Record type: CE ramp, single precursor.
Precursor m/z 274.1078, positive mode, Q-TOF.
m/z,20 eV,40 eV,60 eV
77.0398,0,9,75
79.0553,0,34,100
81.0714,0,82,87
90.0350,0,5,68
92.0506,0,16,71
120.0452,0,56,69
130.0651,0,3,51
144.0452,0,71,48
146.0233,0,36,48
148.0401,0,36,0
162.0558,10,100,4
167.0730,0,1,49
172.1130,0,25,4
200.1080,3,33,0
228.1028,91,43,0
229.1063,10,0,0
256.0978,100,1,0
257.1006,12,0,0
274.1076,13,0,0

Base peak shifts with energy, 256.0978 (C15H14NO3+) first, then 79.0553 (C6H7+) at the top of the ramp.
Adduct: [M+H-NH3]+. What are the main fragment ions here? 256.0978 C15H14NO3+, 228.1028 C14H14NO2+, 200.1080 C13H14NO+, 172.1130 C12H14N+, 162.0558 C9H8NO2+, 148.0401 C8H6NO2+, 146.0233 C8H4NO2+, 144.0452 C9H6NO+. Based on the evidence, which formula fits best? C15H18N2O4. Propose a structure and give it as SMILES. NC(=O)c1ccccc1NC(=O)CC1(C(=O)O)CCCC1.
